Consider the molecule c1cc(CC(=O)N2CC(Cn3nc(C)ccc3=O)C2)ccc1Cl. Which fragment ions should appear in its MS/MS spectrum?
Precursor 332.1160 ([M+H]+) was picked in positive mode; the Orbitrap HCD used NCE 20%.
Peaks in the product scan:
70.0650  27%
111.0551  28%
135.0915  3%
151.0864  10%
163.0864  60%
180.1131  10%
181.0971  45%
222.0680  32%
332.1157  100%
